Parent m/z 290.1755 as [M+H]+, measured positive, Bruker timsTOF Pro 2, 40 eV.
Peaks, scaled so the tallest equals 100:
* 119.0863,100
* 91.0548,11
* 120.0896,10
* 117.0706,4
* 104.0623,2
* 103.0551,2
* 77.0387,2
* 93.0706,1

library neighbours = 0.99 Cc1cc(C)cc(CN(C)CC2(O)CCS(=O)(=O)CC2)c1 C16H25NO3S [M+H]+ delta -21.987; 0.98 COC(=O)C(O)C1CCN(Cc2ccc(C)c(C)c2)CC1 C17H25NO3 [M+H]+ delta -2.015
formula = C17H23NO3
rdbe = 7
groups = amide; benzene ring
smiles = Cc1ccc(CN(C(=O)C2COCCO2)C2CC2)cc1C
